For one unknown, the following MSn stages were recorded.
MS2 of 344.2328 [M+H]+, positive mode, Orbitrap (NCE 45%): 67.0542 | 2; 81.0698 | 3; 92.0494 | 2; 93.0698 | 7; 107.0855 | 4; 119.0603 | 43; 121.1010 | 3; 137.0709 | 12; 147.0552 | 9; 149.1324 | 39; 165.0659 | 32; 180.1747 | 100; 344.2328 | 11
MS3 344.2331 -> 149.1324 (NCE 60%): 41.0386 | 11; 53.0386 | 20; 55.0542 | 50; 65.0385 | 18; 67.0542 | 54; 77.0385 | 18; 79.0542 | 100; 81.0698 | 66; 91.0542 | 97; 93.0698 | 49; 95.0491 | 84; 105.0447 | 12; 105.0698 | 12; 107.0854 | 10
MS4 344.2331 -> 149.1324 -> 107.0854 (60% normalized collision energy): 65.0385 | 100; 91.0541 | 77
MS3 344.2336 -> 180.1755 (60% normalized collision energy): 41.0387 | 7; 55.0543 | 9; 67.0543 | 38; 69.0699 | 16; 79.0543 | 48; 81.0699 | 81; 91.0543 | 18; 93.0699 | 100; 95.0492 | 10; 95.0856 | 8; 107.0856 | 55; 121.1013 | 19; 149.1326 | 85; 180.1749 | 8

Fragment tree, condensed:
C20H30N3O2+ -(C9H13N3O2)-> C11H17+ -(C3H6)-> C8H11+
C20H30N3O2+ -(C8H8N2O2)-> C12H22N+
Formula: C20H29N3O2
Smiles: CN(CC12CC3CC(CC(C3)C1)C2)C(=O)c1cn[nH]c1C1CCOC1
